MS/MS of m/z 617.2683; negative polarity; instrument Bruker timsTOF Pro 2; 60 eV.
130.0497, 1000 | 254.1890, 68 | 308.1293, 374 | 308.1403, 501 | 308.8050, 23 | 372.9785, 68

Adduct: [2M-H]-
Formula: C16H20FNO4
Fragments: 130.0497 C5H8NO3-
Smiles: CC(CC(=O)N1CCOC(C(=O)O)C1)Cc1cccc(F)c1
